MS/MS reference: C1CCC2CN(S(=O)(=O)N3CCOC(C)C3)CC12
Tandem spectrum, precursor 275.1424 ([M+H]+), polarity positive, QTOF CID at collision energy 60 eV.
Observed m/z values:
(67.0551,10) C5H7+ / (68.0501,8) C4H6N+ / (70.0654,17) C4H8N+ / (72.0814,5) C4H10N+ / (77.0390,52) C6H5+ / (79.0548,84) C6H7+ / (80.0498,10) C5H6N+ / (81.0703,100) C6H9+ / (82.0654,14) C5H8N+ / (83.0850,2) C6H11+ / (84.0820,7) C5H10N+ / (91.0548,41) C7H7+ / (93.0705,14) C7H9+ / (95.0856,6) C7H11+ / (98.0601,9) C5H8NO+ / (110.0974,82) C7H12N+
Ion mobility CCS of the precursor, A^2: 159.7
